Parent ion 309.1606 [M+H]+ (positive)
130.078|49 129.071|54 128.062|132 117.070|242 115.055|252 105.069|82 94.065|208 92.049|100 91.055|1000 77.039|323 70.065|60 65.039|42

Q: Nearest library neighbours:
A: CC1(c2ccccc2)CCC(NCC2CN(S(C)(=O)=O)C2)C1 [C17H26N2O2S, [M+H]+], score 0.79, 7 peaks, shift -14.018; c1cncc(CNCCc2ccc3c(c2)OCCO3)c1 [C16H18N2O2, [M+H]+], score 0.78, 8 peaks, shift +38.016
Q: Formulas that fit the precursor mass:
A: C19H20N2O2 (+2.7 ppm), C16H24ClF3 (+4.7 ppm), C11H25ClN6S (-5.4 ppm); 26 CHNOPSFCl formulas within 10 ppm
Q: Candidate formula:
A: C19H20N2O2
Q: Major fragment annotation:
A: 115.055 C9H7+; 91.055 C7H7+; 77.039 C6H5+
Q: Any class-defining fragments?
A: 91.055 = benzyl/tropylium, 77.039 = phenyl
Q: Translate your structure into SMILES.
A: O=C(Nc1ccccc1)C(=O)N1CCCCC1c1ccccc1
Q: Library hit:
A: 2-oxo-N-phenyl-2-(2-phenylpiperidin-1-yl)acetamide
Q: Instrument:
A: Bruker timsTOF Pro 2
Q: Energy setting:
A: 60 eV
Q: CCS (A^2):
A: 171.2
